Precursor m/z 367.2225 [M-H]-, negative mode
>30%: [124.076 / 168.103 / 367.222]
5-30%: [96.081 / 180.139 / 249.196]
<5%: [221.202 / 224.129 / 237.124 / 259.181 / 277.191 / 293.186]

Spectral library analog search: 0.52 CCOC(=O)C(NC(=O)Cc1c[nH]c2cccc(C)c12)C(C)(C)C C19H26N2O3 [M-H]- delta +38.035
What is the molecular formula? C19H32N2O5
Classification: Amino acids, peptides, and analogues
Can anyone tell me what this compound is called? Perindopril
Structure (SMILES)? CCCC(NC(C)C(=O)N1C(C(=O)O)CC2CCCCC21)C(=O)OCC
Instrument: Orbitrap ID-X
Energy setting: 30% (normalized)
